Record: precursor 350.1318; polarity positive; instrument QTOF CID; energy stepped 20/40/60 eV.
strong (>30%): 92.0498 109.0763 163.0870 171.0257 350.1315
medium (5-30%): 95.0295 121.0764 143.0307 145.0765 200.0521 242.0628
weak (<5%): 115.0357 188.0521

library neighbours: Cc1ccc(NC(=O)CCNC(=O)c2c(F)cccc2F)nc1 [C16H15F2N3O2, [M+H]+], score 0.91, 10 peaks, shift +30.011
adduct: [M+H]+
formula: C17H17F2N3O3
fragments: 171.0257 C8H5F2O2+; 163.0870 C9H11N2O+; 109.0763 C6H9N2+
groups: amide, benzene ring, pyridine
smiles: Cc1cccc(NC(=O)CCNC(=O)c2cccc(OC(F)F)c2)n1
